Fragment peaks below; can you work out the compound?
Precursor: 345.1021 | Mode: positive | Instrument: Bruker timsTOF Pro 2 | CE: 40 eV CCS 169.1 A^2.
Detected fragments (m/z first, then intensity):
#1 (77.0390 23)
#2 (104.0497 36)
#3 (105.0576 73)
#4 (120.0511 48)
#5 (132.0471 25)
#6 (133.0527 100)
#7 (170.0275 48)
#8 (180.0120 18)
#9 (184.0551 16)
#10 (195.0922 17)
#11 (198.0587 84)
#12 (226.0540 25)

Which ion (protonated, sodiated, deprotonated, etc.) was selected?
[M+H]+
Formula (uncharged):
C16H16N4O3S
Functional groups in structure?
amide; benzene ring
Translate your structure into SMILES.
CCS(=O)(=O)c1ccc(NC(=O)Cn2nnc3ccccc32)cc1
What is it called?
2-(1H-1,2,3-benzotriazol-1-yl)-N-[4-(ethanesulfonyl)phenyl]acetamide
